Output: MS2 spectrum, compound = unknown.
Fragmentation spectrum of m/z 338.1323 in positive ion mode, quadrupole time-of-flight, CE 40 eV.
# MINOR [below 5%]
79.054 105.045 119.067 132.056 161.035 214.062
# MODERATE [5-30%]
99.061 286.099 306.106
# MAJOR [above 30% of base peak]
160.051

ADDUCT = [M+H]+
NEUTRAL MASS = 337.1238
NEUTRAL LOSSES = CH4O (methanol) to 306.106
FORMULA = C16H17F2N3O3
GROUPS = ester; amide; methoxy; benzene ring; imidazole
SMILES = COC(=O)c1cccc2[nH]c(NC(=O)C3CCC(F)(F)CC3)nc12
